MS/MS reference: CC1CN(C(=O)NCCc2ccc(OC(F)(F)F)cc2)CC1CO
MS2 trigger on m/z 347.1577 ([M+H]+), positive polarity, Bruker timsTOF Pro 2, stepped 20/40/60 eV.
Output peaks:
(69.071,3), (77.040,4), (79.055,4), (81.071,10), (96.081,3), (98.097,23), (103.055,8), (116.108,97), (142.087,18), (189.053,5), (347.159,100).
CCS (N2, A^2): 175.1
